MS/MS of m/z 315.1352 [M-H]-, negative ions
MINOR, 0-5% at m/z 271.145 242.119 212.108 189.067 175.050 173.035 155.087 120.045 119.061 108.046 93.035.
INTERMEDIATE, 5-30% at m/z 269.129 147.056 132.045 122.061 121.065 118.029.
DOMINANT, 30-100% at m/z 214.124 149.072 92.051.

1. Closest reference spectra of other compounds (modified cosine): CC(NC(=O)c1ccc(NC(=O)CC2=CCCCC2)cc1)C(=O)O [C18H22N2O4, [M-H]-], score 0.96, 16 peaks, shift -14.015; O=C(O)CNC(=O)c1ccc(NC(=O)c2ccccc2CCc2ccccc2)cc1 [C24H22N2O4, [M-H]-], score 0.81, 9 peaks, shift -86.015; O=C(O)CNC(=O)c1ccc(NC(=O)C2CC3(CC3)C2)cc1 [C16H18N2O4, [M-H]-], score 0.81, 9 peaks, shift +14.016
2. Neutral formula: C17H20N2O4
3. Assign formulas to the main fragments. 214.124 C14H16NO-; 149.072 C8H9N2O-; 92.051 C6H6N-
4. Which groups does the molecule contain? carboxylic acid, amide, benzene ring
5. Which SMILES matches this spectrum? C1=C(CC(=O)Nc2ccc(C(=O)NCC(=O)O)cc2)CCCC1
6. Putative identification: 2-({4-[2-(cyclohex-1-en-1-yl)acetamido]phenyl}formamido)acetic acid
7. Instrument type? Bruker timsTOF Pro 2
8. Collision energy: 40 eV
9. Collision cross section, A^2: 192.1
